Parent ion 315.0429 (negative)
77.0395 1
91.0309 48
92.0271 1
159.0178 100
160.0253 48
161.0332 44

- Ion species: [M-H]-
- Monoisotopic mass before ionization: 316.0493
- Empirical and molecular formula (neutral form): C13H11F3N2O2S
- Annotated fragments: 161.0332 C6H4F3N2-, 159.0178 C6H2F3N2-
- Enter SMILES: O=S(=O)(Cc1ccccc1)Nc1cccc(C(F)(F)F)n1
- Identified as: 1-phenyl-N-[6-(trifluoromethyl)pyridin-2-yl]methanesulfonamide
- MS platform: Bruker timsTOF Pro 2
- Which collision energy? 40 eV
- Collision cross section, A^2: 162.0
